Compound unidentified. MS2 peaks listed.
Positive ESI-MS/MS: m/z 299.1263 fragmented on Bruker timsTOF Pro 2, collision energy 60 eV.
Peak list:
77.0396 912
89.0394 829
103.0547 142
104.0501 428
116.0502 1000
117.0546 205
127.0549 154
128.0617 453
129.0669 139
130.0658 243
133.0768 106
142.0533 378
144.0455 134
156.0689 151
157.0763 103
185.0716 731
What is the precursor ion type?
[M+H]+
So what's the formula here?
C14H14N6O2
Identify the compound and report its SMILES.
COc1nc(NC(=O)c2cn(-c3ccccc3)nc2C)n[nH]1
